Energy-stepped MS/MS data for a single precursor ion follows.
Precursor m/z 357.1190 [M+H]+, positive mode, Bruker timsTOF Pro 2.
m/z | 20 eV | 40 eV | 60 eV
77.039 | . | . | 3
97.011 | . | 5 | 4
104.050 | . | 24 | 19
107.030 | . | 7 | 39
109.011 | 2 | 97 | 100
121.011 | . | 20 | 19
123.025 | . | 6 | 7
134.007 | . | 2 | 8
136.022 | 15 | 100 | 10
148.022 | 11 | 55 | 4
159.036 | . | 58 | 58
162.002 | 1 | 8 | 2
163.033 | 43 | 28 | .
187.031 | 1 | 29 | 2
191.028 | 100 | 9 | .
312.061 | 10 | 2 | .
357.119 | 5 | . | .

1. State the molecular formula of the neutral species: C18H17FN4OS
2. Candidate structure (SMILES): CN(C)C(CNc1oc(-c2ccccc2F)nc1C#N)c1cccs1
3. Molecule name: 5-{[2-(dimethylamino)-2-(thiophen-2-yl)ethyl]amino}-2-(2-fluorophenyl)-1,3-oxazole-4-carbonitrile
